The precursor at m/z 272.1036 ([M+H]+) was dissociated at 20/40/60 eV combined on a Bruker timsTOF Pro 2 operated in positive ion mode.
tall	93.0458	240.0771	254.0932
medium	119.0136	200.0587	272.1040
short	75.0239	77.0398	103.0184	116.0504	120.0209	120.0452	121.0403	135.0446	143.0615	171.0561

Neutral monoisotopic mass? 271.0957. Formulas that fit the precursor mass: C14H13N3O3 (+2.3 ppm), C12H15F2N3S (+3.1 ppm), C11H17ClF3NO (+4.6 ppm), C8H14N7O2P (+6.1 ppm), C10H19ClFNO4 (-8.6 ppm); 25 CHNOPSFCl formulas within 10 ppm. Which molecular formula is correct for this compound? C14H13N3O3. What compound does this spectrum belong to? methyl 3-(2-methylpyrimidine-4-amido)benzoate. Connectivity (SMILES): COC(=O)c1cccc(NC(=O)c2ccnc(C)n2)c1.
